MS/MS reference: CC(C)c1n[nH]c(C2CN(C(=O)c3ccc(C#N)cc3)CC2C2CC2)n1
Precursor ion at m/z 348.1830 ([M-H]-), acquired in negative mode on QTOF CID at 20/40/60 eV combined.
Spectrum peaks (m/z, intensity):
[174.105, 26] "C10H12N3-"
[188.120, 22] "C11H14N3-"
[190.136, 14] "C11H16N3-"
[215.129, 14] "C12H15N4-"
[348.182, 100] "C20H22N5O-"
